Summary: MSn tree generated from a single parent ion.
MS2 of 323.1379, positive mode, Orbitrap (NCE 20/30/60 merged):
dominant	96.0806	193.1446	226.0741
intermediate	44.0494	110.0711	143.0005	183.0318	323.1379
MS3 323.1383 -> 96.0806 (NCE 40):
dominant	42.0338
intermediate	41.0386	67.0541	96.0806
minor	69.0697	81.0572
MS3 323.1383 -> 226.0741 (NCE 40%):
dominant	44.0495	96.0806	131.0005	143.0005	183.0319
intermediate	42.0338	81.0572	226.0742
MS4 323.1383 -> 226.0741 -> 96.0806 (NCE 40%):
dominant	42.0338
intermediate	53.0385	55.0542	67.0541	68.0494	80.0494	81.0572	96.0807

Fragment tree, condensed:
C14H20ClN6O+ -(C8H10ClN5O)-> C6H10N+
C14H20ClN6O+ -(C4H7N3)-> C10H13ClN3O+ -(C4H3ClN2O)-> C6H10N+
ADDUCT: [M+H]+
FORMULA: C14H19ClN6O
SMILES: Cc1nnc(CN2CCC(Oc3ncc(Cl)cn3)CC2)n1C
